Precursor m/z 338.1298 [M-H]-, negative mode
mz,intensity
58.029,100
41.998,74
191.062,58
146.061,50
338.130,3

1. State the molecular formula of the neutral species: C19H18FN3O2
2. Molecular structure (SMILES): Cn1cc(C(=O)NC(CC(N)=O)c2ccccc2)c2cc(F)ccc21
3. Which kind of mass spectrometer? Orbitrap ID-X
4. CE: NCE 30
